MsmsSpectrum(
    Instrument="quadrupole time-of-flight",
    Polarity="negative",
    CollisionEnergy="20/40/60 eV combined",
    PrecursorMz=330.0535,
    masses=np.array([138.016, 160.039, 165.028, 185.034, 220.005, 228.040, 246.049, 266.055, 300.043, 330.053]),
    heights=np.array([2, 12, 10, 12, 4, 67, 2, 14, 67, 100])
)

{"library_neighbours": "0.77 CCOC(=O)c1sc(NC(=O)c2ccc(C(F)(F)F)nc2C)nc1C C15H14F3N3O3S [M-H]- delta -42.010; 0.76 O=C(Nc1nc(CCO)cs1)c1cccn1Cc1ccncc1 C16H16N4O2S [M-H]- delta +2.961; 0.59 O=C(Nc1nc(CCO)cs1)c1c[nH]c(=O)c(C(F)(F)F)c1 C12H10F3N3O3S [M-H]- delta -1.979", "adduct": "[M-H]-", "neutral_mass": "331.0602", "candidate_formulas": "C13H12F3N3O2S (+1.6 ppm), C13H15FNO6P (-4.0 ppm), C18H10ClN5 (-5.1 ppm); 83 CHNOPSFCl formulas within 10 ppm", "formula": "C13H12F3N3O2S", "fragments": "300.043 C12H9F3N3OS-, 185.034 C8H4F3N2-, 160.039 C7H5F3N-", "neutral_losses": "CH2O (formaldehyde) to 300.043", "smiles": "Cc1ncc(C(F)(F)F)cc1C(=O)Nc1nc(CCO)cs1"}
